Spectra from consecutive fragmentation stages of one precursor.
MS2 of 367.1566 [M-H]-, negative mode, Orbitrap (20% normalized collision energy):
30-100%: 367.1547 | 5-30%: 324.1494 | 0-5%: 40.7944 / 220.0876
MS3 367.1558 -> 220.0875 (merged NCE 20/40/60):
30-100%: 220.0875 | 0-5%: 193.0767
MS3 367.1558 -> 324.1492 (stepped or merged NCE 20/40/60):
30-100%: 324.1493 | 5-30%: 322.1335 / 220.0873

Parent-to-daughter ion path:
C23H19N4O- -(C9H9NO)-> C14H10N3-
C23H19N4O- -(CHNO)-> C22H18N3-
{"formula": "C23H20N4O", "smiles": "Cc1ccc(Nc2c(C(N)=O)cnc3cc(-c4ccncc4)ccc23)cc1C", "name": "cFMS Receptor Inhibitor II"}
